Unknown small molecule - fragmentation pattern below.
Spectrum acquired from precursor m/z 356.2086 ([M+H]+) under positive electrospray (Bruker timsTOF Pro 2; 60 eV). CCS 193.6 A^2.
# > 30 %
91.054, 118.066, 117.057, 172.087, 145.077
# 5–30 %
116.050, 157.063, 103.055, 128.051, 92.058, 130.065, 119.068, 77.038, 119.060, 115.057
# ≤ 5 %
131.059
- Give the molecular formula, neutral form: C19H25N5O2
- Report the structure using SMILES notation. CC(NCC(O)CC1(C#N)CCOCC1)c1ccc(-n2cncn2)cc1
